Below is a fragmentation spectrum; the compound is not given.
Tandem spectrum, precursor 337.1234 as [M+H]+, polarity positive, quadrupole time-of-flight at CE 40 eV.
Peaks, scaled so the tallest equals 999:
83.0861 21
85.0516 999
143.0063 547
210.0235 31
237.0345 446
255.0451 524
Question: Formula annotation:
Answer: C16H18ClFN4O
Question: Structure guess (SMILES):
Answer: O=C(Cc1c(F)cccc1Cl)Nc1ncn(C2CCCCC2)n1
